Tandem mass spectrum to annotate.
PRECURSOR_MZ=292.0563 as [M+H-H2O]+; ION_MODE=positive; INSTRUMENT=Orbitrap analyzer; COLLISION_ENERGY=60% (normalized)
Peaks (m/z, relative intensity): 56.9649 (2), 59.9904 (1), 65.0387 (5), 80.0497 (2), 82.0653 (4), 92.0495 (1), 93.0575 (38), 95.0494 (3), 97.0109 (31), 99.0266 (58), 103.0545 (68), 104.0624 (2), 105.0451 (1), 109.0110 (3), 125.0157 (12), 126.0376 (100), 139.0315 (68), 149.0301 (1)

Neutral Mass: 309.0590
Precursor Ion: C15H15ClNOS+
Fragments: 139.0315 C8H8Cl+; 126.0376 C6H8NS+; 125.0157 C7H6Cl+; 109.0110 C6H5S+; 103.0545 C8H7+; 99.0266 C5H7S+; 97.0109 C5H5S+; 82.0653 C5H8N+
Formula: C15H16ClNO2S
Smiles: s1cccc1C(O)CNC(=O)CCc1cccc(Cl)c1
